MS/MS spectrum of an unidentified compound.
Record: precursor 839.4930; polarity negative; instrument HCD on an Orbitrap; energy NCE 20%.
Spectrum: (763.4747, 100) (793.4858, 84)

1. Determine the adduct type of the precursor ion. [M+HCOO]-
2. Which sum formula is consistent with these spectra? C43H66N6O8
3. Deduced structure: CCN(CC)CCCCC(NC(=O)C(CC(C)C)NC(=O)C(C)NC(=O)C(Cc1ccccc1)NC(=O)c1ccc(C(C)(C)C)cc1)C(=O)NC(CO)C(=O)OC
